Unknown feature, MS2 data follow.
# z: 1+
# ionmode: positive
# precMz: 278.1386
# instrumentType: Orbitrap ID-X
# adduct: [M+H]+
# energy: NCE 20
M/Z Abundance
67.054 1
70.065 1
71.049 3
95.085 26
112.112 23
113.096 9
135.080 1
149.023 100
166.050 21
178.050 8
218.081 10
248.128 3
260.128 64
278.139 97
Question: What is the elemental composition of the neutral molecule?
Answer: C15H19NO4
Question: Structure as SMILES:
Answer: c1cc(C(=O)O)ccc1C(=O)N1CCCC1CCCO
